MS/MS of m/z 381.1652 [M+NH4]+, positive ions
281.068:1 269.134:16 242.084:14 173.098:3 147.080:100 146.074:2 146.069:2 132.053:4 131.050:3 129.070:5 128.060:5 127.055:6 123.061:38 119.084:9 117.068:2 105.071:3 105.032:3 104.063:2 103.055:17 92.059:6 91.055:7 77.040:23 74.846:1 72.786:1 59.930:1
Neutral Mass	363.1304
Candidate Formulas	C13H22ClN5O5 (+1.2 ppm), C13H18N9O2P (-2.0 ppm), C19H22FNO3S (+2.6 ppm), C11H26FN3O5S2 (+4.4 ppm), C12H23ClN7O2P (-7.1 ppm); 87 CHNOPSFCl formulas within 10 ppm
Formula	C19H22FNO3S
Fragments	242.084 C11H16NO3S+; 147.080 C10H11O+; 129.070 C10H9+; 123.061 C8H8F+; 119.084 C9H11+
Smiles	CC(c1ccccc1F)N(C)S(=O)(=O)CCc1ccc2c(c1)CCO2
Name	2-(2,3-dihydro-1-benzofuran-5-yl)-N-[1-(2-fluorophenyl)ethyl]-N-methylethane-1-sulfonamide
Instrument	Bruker timsTOF Pro 2
Collision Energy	stepped 20/40/60 eV
Ccs	266.3
